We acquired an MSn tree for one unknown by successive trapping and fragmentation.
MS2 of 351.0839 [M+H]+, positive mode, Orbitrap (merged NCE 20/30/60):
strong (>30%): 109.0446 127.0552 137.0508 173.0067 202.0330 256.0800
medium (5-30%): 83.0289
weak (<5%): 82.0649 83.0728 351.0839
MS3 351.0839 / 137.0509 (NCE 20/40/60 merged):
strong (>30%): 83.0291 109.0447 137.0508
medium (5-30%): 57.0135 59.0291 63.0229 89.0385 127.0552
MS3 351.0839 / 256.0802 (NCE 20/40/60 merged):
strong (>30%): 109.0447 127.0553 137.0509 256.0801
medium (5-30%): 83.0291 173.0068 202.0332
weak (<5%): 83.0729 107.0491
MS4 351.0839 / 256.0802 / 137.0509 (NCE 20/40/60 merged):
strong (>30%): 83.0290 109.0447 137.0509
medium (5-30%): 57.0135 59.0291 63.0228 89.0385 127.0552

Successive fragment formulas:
C13H20FN2O4S2+, minus CH5NO2S gives C12H15FNO2S+, minus C8H4F gives C4H11NO2S+
Determine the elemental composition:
C13H19FN2O4S2
Write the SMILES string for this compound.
Cc1ccc(S(=O)(=O)N2CCCC(NS(C)(=O)=O)C2)cc1F
